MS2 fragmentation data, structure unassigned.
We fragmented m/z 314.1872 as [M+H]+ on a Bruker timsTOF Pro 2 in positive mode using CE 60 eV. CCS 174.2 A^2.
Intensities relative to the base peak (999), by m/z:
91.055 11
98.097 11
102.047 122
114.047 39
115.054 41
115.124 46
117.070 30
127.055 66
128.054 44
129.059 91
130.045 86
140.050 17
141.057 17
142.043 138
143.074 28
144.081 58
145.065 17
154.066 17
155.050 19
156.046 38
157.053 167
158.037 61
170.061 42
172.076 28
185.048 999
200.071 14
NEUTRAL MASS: 313.1790
PRECURSOR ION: C18H24N3O2+
FRAGMENTS: 185.048 C11H7NO2+, 157.053 C10H7NO+, 142.043 C10H6O+
FORMULA: C18H23N3O2
RDBE: 9
GROUPS: amide, methoxy, tertiary amine, benzene ring, piperazine
SMILES: COc1ccccc1-c1c[nH]cc1C(=O)N1CCN(C)CC1C
